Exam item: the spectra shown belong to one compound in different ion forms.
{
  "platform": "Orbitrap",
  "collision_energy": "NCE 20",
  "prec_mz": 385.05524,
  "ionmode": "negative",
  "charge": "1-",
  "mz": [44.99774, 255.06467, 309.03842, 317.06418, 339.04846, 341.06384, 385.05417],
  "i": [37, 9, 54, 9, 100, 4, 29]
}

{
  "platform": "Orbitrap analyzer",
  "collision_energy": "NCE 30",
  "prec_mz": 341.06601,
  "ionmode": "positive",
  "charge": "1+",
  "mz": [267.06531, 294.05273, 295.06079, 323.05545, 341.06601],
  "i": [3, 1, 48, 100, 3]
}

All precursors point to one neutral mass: 340.0570 from 385.05524 as [M+HCOO]-; 340.0587 from 341.06601 as [M+H]+.
Molecular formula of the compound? C18H12O7. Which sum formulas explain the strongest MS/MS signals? from the [M+HCOO]- precursor, 339.04846 C18H11O7-; 317.06418 C16H13O7-; 309.03842 C17H9O6-; 255.06467 C15H11O4-; 44.99774 CHO2-. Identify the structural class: 1-benzopyrans. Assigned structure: COc1c2c(cc3oc4cccc(O)c4c(=O)c13)OC1OC=CC21O. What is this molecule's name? Austocystin I.
